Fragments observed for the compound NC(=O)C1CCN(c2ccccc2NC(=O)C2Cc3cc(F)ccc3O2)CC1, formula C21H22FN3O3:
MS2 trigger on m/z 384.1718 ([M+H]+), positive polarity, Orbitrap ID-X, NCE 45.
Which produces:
big peaks [30-100%] | 203.118 [C12H15N2O+] / 185.108 [C12H13N2+] / 137.040 [C8H6FO+] / 109.045 [C7H6F+]
mid-size peaks [5-30%] | 367.146 [C21H20FN2O3+] / 349.135 [C21H18FN2O2+] / 339.150 [C20H20FN2O2+] / 321.140 [C20H18FN2O+] / 220.062 / 201.102 [C12H13N2O+] / 175.123 [C11H15N2+] / 173.108 [C11H13N2+] / 149.040 [C9H6FO+] / 145.076 [C9H9N2+] / 133.076 [C8H9N2+] / 121.076 [C7H9N2+] / 119.060 [C7H7N2+] / 112.076 [C6H10NO+] / 109.076 [C6H9N2+] / 95.049 [C6H7O+]
